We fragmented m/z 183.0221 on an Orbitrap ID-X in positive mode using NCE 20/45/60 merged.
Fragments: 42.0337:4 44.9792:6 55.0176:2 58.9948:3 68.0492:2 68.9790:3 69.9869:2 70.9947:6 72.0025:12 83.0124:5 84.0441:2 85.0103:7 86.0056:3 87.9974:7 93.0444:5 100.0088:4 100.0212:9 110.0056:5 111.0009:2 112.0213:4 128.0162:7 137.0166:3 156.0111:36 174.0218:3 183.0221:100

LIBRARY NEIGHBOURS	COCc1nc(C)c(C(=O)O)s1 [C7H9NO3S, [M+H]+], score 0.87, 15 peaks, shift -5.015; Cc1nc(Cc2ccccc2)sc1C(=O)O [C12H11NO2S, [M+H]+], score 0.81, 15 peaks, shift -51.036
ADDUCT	[M+H]+
FORMULA	C7H6N2O2S
SMILES	Cc1c(C(=O)O)sc2cncn12
